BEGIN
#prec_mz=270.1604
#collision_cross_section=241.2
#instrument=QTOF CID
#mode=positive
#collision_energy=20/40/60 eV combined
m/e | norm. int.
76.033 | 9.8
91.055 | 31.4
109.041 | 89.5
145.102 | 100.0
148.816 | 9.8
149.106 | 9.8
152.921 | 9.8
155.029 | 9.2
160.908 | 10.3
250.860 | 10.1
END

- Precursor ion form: [M+H]+
- Neutral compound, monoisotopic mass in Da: 269.1528
- What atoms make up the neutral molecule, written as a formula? C16H19N3O
- Do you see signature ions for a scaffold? 91.055 = benzyl/tropylium
- Functional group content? amide, benzene ring, pyrazole
- 2D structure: c1(C)[nH]ncc1C(=O)NCC1CCCc2ccccc21
